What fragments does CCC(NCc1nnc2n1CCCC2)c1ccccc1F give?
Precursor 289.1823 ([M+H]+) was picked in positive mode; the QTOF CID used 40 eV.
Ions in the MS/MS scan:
<mz>153.114 137.080 136.088 124.088 109.045 96.056 82.041</mz>
<I>9 6 29 100 48 3 4</I>
<ion>"C7H13N4+" "" "C7H10N3+" "C6H10N3+" "C7H6F+" "C4H6N3+" "C3H4N3+"</ion>
